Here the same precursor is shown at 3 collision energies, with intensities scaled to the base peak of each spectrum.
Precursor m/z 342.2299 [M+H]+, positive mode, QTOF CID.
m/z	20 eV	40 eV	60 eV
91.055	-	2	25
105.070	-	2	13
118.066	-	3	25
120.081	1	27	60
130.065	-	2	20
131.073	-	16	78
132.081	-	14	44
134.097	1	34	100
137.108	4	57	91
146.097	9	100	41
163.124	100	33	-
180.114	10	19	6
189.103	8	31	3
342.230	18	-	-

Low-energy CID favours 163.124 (C10H15N2+), whereas high-energy CID favours 134.097 (C9H12N+).
FRAGMENTS	189.103 C11H13N2O+; 180.114 C9H14N3O+; 163.124 C10H15N2+; 146.097 C10H12N+; 137.108 C8H13N2+; 134.097 C9H12N+; 132.081 C9H10N+; 131.073 C9H9N+
FORMULA	C19H27N5O
SMILES	c1(C)nn(C)c(C)c1CCNC(=O)N1CCN(C)c2ccccc2C1
NAME	1-methyl-N-[2-(1,3,5-trimethyl-1H-pyrazol-4-yl)ethyl]-2,3,4,5-tetrahydro-1H-1,4-benzodiazepine-4-carboxamide
